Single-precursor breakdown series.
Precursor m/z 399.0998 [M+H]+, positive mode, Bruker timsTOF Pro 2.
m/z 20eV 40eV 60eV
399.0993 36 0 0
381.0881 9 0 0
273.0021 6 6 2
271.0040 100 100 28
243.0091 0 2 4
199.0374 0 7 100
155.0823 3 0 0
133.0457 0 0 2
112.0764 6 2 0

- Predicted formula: C18H17F3N2O3S
- Identify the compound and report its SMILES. CC1(CNC(=O)c2ccc(-c3ccc(OC(F)(F)F)cc3)s2)CCC(=O)N1
- Proper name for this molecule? N-[(2-methyl-5-oxopyrrolidin-2-yl)methyl]-5-[4-(trifluoromethoxy)phenyl]thiophene-2-carboxamide
